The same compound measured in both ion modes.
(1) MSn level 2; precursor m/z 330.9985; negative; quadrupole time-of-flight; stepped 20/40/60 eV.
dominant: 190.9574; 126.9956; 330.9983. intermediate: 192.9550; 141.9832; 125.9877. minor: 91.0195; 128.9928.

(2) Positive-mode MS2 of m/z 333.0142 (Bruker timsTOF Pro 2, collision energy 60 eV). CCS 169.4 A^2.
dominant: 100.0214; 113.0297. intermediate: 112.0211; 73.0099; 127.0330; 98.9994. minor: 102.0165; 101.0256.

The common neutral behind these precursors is 332.0058 from 330.9985 as [M-H]-, 332.0069 from 333.0142 as [M+H]+.
1. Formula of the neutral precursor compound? C12H13ClN2O3S2
2. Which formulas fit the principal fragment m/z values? from the [M-H]- precursor, 190.9574 C6H4ClO3S-, 126.9956 C6H4ClO-, 125.9877 C6H3ClO-, 91.0195 C6H3O-
3. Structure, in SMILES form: c1(CN(C)S(=O)(=O)c2cccc(Cl)c2O)scnc1C
